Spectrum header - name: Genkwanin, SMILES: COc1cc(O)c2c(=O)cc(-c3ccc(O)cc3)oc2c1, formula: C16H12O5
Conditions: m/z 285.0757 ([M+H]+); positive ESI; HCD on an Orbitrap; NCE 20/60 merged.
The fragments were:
intermediate (5 to 30%): 119.049 [C8H7O+] 124.015 167.034 197.060 213.055 270.052 [C15H10O5+] | dominant (over 30%): 242.057 [C14H10O4+] 285.076 [C16H13O5+]
